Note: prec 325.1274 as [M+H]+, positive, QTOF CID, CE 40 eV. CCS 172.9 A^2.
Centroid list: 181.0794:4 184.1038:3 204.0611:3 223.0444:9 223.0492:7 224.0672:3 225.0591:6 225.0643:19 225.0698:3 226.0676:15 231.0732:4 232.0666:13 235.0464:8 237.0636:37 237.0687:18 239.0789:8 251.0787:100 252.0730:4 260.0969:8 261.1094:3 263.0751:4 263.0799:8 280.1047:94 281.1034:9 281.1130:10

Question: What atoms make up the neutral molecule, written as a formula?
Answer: C15H15F3N4O
Question: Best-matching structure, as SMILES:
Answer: NC(=O)C1CN(c2cc(C(F)(F)F)nc3ccccc23)CCN1
